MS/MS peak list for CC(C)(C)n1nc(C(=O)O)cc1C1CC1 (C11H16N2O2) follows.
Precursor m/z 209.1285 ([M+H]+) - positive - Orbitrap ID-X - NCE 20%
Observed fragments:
Large (30-100%): m/z 153.0658 [C7H9N2O2+]
Medium (5-30%): m/z 57.0696 [C4H9+] 135.0552 [C7H7N2O+]
